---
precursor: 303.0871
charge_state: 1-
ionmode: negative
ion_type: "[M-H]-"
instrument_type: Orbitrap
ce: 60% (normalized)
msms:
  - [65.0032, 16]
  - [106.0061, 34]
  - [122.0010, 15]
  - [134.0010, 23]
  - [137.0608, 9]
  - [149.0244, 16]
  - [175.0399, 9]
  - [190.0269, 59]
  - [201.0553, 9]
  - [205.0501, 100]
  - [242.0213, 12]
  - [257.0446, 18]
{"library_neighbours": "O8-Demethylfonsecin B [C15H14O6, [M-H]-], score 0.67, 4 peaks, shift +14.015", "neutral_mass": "304.0947", "candidate_formulas": "C16H16O6 (-1.0 ppm), C8H19F2N4O2PS (+3.1 ppm), C9H16N6O4S (-3.3 ppm); 30 CHNOPSFCl formulas within 5 ppm", "formula": "C16H16O6", "smiles": "COC1=CC(=O)CC(C)C12Oc1cc(OC)cc(O)c1C2=O"}
